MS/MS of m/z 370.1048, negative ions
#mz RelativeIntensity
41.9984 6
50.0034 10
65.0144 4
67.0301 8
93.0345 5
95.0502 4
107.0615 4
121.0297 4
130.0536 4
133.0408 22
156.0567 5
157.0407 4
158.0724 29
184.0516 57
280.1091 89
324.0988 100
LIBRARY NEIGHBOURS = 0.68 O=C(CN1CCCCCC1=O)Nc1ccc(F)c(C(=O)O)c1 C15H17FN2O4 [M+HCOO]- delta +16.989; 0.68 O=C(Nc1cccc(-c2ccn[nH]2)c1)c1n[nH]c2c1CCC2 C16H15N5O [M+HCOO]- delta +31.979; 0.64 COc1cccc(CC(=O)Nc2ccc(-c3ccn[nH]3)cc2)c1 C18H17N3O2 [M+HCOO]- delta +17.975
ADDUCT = [M+HCOO]-
CANDIDATE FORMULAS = C17H15N3O4 (+1.0 ppm), C10H21ClN5O3P (-1.4 ppm), C12H18F3N3O2S (-1.8 ppm), C14H16FN3O5 (-2.5 ppm), C20H14F3N (-3.8 ppm); 25 CHNOPSFCl formulas within 5 ppm
FORMULA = C17H15N3O4
PRECURSOR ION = C18H16N3O6-
GROUPS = carboxylic acid, amide, benzene ring, furan, pyrazole
SMILES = Cc1ccc(CC(=O)Nc2cccc(-n3ccc(C(=O)O)n3)c2)o1
INSTRUMENT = Orbitrap ID-X, MSn scans merged into one pseudo-MS2
COLLISION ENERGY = merged NCE 15/20/40/60
